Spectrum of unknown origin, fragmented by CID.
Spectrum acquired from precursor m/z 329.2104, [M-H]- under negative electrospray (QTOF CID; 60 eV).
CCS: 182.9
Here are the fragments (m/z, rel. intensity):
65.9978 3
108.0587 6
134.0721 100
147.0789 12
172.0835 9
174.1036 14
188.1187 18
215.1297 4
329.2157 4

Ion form [M-H]-; neutral M computed as 329.2104 + 1.0073 = 330.2177.
Neutral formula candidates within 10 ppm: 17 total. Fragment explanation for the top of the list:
C14H27FN6O2 -0.8 ppm, 78%
C19H29F3O +1.9 ppm, 83%
C17H26N6O +2.6 ppm, 95%
C21H30O3 -5.5 ppm, 83%
C16H30N2O5 +6.7 ppm, 81%
For C17H26N6O, m/z 215.1297 corresponds to C12H15N4-; C21H30O3 offers no such fragment.
C17H26N6O was retained as the molecular formula: +2.6 ppm, RDBE 8, best fragment agreement.
Assign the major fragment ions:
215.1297 C12H15N4-, loss of C5H10N2O
188.1187 C11H14N3-, loss of C6H11N3O
174.1036 C10H12N3-, loss of C7H13N3O
134.0721 C7H8N3-, loss of C10H17N3O
108.0587 C5H6N3-, loss of C12H19N3O
Candidate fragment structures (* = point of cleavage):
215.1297 *N1CC(c2nc(C3CC3)n[nH]2)C(C2CC2)C1
174.1036 *C(c1nc(C2CC2)n[nH]1)C(*)C1CC1
134.0721 *CC(*)c1nc(C2CC2)n[nH]1
108.0587 *c1nc(C2CC2)n[nH]1
Identified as O=C1NCCN1CCN1CC(c2nc(C3CC3)n[nH]2)C(C2CC2)C1 (molecular formula C17H26N6O).
